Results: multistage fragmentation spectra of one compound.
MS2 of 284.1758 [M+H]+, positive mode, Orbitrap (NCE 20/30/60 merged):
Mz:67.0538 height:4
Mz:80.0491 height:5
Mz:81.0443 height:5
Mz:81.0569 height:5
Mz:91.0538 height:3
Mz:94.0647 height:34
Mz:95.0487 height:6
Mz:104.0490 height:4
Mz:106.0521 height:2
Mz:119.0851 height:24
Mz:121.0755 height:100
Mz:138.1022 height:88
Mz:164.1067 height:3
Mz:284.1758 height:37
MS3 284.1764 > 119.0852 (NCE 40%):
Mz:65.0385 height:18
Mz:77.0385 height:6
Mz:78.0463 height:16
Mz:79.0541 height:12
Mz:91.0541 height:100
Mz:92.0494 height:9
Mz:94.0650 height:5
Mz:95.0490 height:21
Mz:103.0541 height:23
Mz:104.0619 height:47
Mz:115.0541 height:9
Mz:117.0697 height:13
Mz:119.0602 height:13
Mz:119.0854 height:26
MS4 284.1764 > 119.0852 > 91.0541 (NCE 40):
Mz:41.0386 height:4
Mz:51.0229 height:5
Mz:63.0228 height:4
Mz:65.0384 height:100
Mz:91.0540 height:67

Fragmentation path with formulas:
C17H22N3O+ -(C8H11N3O)-> C9H11+ -(C2H4)-> C7H7+
Q: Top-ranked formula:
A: C17H21N3O
Q: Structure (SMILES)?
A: CCc1cccc(CC(=O)NC2CCc3[nH]ncc3C2)c1
